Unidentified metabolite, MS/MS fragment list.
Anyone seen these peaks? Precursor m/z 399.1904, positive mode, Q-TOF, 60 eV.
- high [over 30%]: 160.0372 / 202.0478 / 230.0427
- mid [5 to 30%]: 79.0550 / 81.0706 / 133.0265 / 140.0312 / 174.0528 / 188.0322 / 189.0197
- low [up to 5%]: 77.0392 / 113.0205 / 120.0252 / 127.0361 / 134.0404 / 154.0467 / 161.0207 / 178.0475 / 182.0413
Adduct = [M+H]+
Neutral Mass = 398.1817
Precursor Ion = C20H26F3N2O3+
Fragments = 230.0427 C10H7F3NO2+, 202.0478 C9H7F3NO+, 160.0372 C7H5F3N+
Formula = C20H25F3N2O3
Rdbe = 8
Smiles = CC(=O)Nc1cc(C(=O)N2CC(C)(C)OC3(CCCC3)C2)cc(C(F)(F)F)c1
